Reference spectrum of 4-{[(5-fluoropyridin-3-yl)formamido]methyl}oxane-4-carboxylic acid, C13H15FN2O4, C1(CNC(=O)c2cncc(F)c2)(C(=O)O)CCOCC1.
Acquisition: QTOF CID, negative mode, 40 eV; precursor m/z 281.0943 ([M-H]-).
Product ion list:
[139.031, 100] [C6H4FN2O-] [96.025, 42] [C5H3FN-] [129.055, 8] [C6H9O3-] [76.018, 3] [C5H2N-]
CCS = 163.0
